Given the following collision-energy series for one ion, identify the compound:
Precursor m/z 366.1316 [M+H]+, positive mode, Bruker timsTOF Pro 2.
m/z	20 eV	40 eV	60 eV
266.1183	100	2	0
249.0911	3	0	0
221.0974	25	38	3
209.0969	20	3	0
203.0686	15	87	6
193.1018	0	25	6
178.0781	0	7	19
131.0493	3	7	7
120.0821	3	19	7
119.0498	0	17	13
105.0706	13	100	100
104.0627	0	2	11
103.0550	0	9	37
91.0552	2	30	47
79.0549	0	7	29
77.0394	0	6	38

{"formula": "C19H18F3NO3", "smiles": "O=C(NCc1cccc(COCC(F)(F)F)c1)C1COc2ccccc21"}
